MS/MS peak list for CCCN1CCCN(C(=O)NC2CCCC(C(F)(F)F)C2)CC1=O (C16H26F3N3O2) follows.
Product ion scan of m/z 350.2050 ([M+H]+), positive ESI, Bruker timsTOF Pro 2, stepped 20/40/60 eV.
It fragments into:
72.082,13 = C4H10N+; 86.097,19 = C5H12N+; 129.139,19 = C7H17N2+; 155.118,4 = C8H15N2O+; 157.134,100 = C8H17N2O+; 350.205,3 = C16H27F3N3O2+
CCS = 180.2
